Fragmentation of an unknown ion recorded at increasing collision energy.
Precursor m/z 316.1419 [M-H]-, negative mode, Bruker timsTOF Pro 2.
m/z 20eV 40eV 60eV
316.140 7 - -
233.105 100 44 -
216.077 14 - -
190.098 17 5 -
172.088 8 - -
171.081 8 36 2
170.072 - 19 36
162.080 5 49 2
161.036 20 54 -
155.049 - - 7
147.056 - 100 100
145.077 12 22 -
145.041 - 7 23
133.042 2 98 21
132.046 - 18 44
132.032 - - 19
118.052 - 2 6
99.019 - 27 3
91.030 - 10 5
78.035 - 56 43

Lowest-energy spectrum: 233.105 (C11H13N4O2-) on top. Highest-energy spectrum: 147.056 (C8H7N2O-) on top.
FRAGMENTS	233.105 C11H13N4O2-, 216.077 C11H10N3O2-, 190.098 C10H12N3O-, 170.072 C10H8N3-, 147.056 C8H7N2O-, 145.077 C9H9N2-, 145.041 C8H5N2O-, 133.042 C7H5N2O-
FORMULA	C15H19N5O3
SMILES	C=CCNC(=O)NC(=O)Cn1nc(CC)c(CC)c(C#N)c1=O
